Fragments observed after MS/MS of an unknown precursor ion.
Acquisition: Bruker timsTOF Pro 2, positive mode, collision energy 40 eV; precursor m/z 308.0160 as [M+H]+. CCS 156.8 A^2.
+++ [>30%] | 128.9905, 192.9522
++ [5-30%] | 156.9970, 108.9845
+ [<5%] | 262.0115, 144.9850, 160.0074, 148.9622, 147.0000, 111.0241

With [M+H]+ as the ion type, we get M = 308.0160 - 1.0073 = 307.0087.
Exam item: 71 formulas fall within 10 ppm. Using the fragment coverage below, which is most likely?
C10H9ClF2N3O2P -0.6 ppm, 100%
C7H12F2NO6PS -1.2 ppm, 100%
C11H11ClFNO4S +1.9 ppm, 100%
Fragment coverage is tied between C11H11ClFNO4S and C10H9ClF2N3O2P; the assignment is C11H11ClFNO4S (+1.9 ppm, RDBE 6).
Product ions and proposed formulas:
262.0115 C10H10ClFNO2S+, loss of formic acid (or H2O + CO) (CH2O2)
192.9522 C6H3ClFO2S+, loss of C5H9NO2
128.9905 C6H3ClF+, loss of C5H9NO4S
108.9845 C6H2Cl+, loss of C5H10FNO4S
Pieces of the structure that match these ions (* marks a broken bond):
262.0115 *C1CCN(S(=O)(=O)c2cccc(Cl)c2F)C1
192.9522 *S(=O)(=O)c1cccc(Cl)c1F
128.9905 *c1cccc(Cl)c1F
108.9845 *c1cccc(Cl)c1*
Solution: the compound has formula C11H11ClFNO4S and SMILES O=C(O)C1CCN(S(=O)(=O)c2cccc(Cl)c2F)C1.
